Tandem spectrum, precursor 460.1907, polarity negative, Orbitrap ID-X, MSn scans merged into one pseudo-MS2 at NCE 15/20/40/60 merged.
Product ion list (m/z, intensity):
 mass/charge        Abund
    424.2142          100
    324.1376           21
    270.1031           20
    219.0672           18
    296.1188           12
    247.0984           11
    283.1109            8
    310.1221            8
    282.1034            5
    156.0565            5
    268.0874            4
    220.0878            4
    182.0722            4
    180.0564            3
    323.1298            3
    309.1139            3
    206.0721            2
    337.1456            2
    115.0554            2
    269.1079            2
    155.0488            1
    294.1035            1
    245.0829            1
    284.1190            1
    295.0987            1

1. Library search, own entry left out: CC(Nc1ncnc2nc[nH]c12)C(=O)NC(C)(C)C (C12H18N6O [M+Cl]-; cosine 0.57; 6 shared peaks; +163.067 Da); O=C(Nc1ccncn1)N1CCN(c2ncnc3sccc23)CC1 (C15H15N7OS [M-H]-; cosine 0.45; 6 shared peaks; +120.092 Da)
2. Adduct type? [M+Cl]-
3. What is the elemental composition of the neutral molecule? C26H27N5O
4. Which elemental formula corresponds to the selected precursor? C26H27ClN5O-
5. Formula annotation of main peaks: 424.2142 C26H26N5O-; 296.1188 C20H14N3-; 219.0672 C13H7N4-
6. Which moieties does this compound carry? tertiary amine, nitrile, benzene ring, pyridine, morpholine, imidazole
7. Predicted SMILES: O1CCN(CCNc2c(Cc3ccccc3)c(C)c(C#N)c3nc4ccccc4n23)CC1
